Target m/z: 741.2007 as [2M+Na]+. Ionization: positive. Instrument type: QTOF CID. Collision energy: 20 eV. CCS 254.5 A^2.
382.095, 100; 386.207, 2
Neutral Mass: 359.1052
Formula: C16H17N5O3S
Precursor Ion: C32H34N10NaO6S2+
